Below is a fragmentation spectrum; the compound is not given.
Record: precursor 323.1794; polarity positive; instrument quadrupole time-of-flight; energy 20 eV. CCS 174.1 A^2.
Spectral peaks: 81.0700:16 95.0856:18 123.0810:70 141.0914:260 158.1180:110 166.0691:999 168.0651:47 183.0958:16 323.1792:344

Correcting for [M+H]+, the parent compound comes out at 323.1794 - 1.0073 = 322.1721 Da.
Q: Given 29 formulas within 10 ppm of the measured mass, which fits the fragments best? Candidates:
C17H26N2O2S +1.9 ppm, 97%
C10H23FN8OS +6.7 ppm, 73%
C12H24F2N6S -9.3 ppm, 68%
C15H25F3N2S +9.5 ppm, 68%
Preferred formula C17H26N2O2S -- +1.9 ppm, RDBE 6, strongest fragment support.
Peak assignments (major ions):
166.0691 C9H12NS+, loss of C8H15NO2
158.1180 C8H16NO2+, loss of C9H11NS
141.0914 C8H13O2+, loss of C9H14N2S
123.0810 C8H11O+, loss of C9H16N2OS
Answer: C17H26N2O2S, Cc1csc(C2(NC(=O)CCC3CCC(C)O3)CCCC2)n1
